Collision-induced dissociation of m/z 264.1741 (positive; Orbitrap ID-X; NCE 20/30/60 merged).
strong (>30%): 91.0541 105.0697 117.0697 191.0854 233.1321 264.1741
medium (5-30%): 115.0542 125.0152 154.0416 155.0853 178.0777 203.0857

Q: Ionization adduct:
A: [M+H]+
Q: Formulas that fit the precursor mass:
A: C11H25N3O2S (+0.3 ppm), C9H19F2N7 (-0.7 ppm), C19H21N (-2.2 ppm)
Q: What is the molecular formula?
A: C19H21N
Q: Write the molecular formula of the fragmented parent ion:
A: C19H22N+
Q: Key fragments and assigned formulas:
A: 233.1321 C18H17+, 203.0857 C16H11+, 191.0854 C15H11+, 155.0853 C12H11+, 117.0697 C9H9+, 115.0542 C9H7+, 105.0697 C8H9+, 91.0541 C7H7+
Q: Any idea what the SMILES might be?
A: CNCCC=C1c2ccccc2CCc2ccccc21
Q: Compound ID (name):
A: nortriptyline
